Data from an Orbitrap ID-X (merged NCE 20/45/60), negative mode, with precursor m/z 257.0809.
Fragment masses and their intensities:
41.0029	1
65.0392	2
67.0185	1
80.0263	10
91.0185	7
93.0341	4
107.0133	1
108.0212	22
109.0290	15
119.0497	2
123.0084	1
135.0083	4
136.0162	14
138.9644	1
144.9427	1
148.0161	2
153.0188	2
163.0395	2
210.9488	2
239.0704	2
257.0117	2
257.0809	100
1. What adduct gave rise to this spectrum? [M-H]-
2. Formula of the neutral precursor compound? C15H14O4
3. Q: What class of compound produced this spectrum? Phenylpropanoids and polyketides / Alpha-methyldeoxybenzoin flavonoids
4. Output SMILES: CC(C(=O)c1ccc(O)cc1O)c1ccc(O)cc1
5. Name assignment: O-Desmethylangolensin
